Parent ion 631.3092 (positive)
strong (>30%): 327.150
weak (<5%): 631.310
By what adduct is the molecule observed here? [2M+Na]+
Neutral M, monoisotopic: 304.1598
Formula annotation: C14H22F2N2O3
Instrument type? Bruker timsTOF Pro 2
Energy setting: 20 eV
Collision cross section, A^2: 233.3
